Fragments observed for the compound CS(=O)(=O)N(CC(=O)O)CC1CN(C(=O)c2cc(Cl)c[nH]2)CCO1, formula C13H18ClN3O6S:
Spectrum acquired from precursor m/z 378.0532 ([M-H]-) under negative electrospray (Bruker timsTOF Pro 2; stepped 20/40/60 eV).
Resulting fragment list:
378.0531: 100 [C13H17ClN3O6S-], 254.0702: 89 [C11H13ClN3O2-], 300.0759: 36 [C12H15ClN3O4-], 143.9860: 25, 99.9961: 22 [C4H3ClN-], 298.0599: 16 [C12H13ClN3O4-], 187.0284: 9, 78.9859: 9 [CH3O2S-]
256.0865: 9 [C11H15ClN3O2-], 169.0176: 9, 173.0935: 8 [C7H13N2O3-], 334.0633: 6 [C12H17ClN3O4S-], 183.0333: 3, 157.0181: 3, 211.0277: 2 [C9H8ClN2O2-], 108.0125: 2 [C2H6NO2S-]
185.0113: 2 [C7H6ClN2O2-]
Collision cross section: 177.4
